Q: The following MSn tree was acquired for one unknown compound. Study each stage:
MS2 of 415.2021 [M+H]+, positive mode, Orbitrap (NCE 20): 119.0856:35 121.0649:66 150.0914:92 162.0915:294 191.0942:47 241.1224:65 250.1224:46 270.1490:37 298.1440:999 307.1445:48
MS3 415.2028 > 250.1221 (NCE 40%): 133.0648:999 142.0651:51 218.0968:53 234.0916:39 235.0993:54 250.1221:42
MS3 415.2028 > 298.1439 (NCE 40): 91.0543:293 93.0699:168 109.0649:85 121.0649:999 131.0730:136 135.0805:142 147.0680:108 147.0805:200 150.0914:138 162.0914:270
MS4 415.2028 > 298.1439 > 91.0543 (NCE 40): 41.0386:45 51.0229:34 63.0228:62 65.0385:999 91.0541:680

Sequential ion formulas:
C26H27N2O3+ -(C9H11NO2)-> C17H16NO+
C26H27N2O3+ -(C8H7N)-> C18H20NO3+ -(C11H13NO3)-> C7H7+
FORMULA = C26H26N2O3
SMILES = COc1ccc(C(CNC(=O)COc2ccccc2C)c2c[nH]c3ccccc23)cc1
